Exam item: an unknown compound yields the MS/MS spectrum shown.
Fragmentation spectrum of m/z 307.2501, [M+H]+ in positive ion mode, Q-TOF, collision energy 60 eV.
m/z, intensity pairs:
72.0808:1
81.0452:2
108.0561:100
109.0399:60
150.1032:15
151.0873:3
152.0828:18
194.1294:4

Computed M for [M+H]+: 307.2501 - 1.0073 = 306.2428
Considering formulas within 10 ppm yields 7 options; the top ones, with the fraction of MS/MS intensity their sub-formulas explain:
C14H31FN4O2 -0.9 ppm, 1%
C15H35N2O2P -2.6 ppm, 1%
C17H30N4O +2.8 ppm, 100%
C10H27FN10 +7.9 ppm, 3%
C10H27FN10 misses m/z 151.0873; C17H30N4O gets it as C8H11N2O+.
In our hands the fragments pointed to C17H30N4O: +2.8 ppm, RDBE 5.
Subformula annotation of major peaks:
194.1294 C10H16N3O+, loss of C7H15N
150.1032 C8H12N3+, loss of C9H19NO
109.0399 C5H5N2O+, loss of C12H26N2
Compound: Cc1cc(C(=O)N(CCN(C)C)C2CCCC2)nn1C(C)C; Formula: C17H30N4O
